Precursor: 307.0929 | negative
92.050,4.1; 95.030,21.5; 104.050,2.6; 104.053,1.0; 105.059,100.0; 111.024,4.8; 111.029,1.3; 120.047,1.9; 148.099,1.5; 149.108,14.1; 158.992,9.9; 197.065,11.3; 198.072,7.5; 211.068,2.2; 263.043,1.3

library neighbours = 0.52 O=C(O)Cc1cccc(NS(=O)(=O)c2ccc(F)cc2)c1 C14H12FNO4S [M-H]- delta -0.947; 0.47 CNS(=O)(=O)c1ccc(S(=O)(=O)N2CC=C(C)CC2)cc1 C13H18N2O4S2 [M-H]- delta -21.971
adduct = [M-H]-
neutral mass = 308.0995
formula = C15H17FN2O2S
groups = tertiary amine; aniline nitrogen; sulfonamide; benzene ring; aryl fluoride
smiles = CN(C)Cc1cccc(NS(=O)(=O)c2cccc(F)c2)c1
instrument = Bruker timsTOF Pro 2
collision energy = 60 eV
ccs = 170.3
